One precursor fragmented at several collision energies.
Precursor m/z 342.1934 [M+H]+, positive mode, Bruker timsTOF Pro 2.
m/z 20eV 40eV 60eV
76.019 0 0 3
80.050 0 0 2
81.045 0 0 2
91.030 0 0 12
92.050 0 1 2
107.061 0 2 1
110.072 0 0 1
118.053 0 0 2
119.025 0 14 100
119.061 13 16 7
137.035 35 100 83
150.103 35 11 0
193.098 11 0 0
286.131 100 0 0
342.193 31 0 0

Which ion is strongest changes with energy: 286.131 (C14H16N5O2+) at the low end, 119.025 (C6H3N2O+) at the high end.
Q: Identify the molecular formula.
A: C18H23N5O2
Q: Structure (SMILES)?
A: C(#C)Cn1cc(CN(C)C(=O)Nc2ccc(OCC(C)C)nc2)cn1
